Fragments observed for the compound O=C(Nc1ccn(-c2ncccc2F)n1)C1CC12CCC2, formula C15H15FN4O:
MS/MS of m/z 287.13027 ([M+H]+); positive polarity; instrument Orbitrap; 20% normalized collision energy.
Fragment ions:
#1 mass = 287.13043 I = 100
#2 mass = 179.07281 I = 57
#3 mass = 269.11993 I = 42
#4 mass = 205.05209 I = 25
#5 mass = 259.09894 I = 23
#6 mass = 245.11972 I = 8
#7 mass = 109.06476 I = 7
#8 mass = 81.06983 I = 6
#9 mass = 241.08852 I = 5
#10 mass = 98.09632 I = 4
#11 mass = 83.08546 I = 3
#12 mass = 203.07289 I = 3
